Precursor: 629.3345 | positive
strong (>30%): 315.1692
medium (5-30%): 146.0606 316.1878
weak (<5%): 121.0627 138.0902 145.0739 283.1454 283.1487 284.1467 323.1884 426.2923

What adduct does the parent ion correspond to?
[2M+H]+
Elemental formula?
C18H22N2O3
Main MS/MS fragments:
315.1692 C18H23N2O3+; 146.0606 C9H8NO+; 138.0902 C8H12NO+
Structure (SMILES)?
COC(=O)C1C2CCC(C2)C1NC(=O)C1CC1c1cccnc1
Which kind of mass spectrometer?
Bruker timsTOF Pro 2
Which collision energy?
20/40/60 eV combined
CCS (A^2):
251.1
